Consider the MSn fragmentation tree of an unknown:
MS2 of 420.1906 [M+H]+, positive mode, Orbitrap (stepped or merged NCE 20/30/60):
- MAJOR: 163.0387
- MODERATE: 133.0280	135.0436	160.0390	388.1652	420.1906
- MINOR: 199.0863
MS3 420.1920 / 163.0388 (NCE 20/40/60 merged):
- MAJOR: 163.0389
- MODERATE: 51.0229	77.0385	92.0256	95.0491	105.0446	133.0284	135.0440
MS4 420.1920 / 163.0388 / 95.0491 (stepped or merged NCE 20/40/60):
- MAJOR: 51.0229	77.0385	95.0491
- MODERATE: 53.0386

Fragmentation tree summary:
C24H26N3O4+, minus C15H19N3O gives C9H7O3+, minus C3O2 gives C6H7O+
formula: C24H25N3O4
smiles: COC(=O)c1ccccc1C(=O)N1CCCC(Cc2nc(-c3ccccc3C)no2)C1
